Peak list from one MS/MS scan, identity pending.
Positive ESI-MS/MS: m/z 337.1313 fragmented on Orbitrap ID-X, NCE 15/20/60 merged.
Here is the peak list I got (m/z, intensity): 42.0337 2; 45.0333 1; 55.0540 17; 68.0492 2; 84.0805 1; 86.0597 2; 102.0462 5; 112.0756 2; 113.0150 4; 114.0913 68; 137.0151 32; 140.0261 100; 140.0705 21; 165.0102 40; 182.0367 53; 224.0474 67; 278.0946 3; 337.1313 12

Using [M+H]+, the arithmetic 337.1313 - 1.0073 gives 336.1240 Da for M.
Searched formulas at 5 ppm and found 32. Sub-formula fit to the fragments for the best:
C17H21ClN2O3 -0.1 ppm, 100%
C16H21N2O4P +0.4 ppm, 100%
C9H21N8O2PS -1.7 ppm, 100%
Same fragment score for C17H21ClN2O3 and C16H21N2O4P; reported formula C17H21ClN2O3 (error -0.1 ppm, RDBE 8).
Annotated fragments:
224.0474 C11H11ClNO2+, loss of C6H11NO
182.0367 C9H9ClNO+, loss of C8H13NO2
165.0102 C9H6ClO+, loss of C8H16N2O2
140.0261 C7H7ClN+, loss of C10H15NO3
114.0913 C6H12NO+, loss of C11H10ClNO2
These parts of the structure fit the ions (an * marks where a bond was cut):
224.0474 *C(=O)CC(NC(C)=O)c1ccc(Cl)cc1
182.0367 *C(NC(C)=O)c1ccc(Cl)cc1
165.0102 *C(=O)CC(*)c1ccc(Cl)cc1
140.0261 *NC(*)c1ccc(Cl)cc1
The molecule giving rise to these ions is CC(=O)NC(CC(=O)N1CCOCC12CC2)c1ccc(Cl)cc1 (C17H21ClN2O3).
